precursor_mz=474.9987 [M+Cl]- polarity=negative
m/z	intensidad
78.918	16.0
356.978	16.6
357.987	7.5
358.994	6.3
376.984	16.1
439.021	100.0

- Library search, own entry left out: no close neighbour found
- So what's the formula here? C17H15BrF2N4O3
- Which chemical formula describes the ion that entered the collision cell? C17H15BrClF2N4O3-
- State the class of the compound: Benzoic acids and derivatives
- Structure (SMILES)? Fc1c(Nc2ccc(Br)cc2F)c(C(=O)NOCCO)cc2c1ncn2C
- Chemical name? Binimetinib
- MS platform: Orbitrap ID-X
- Which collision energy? 20% (normalized)
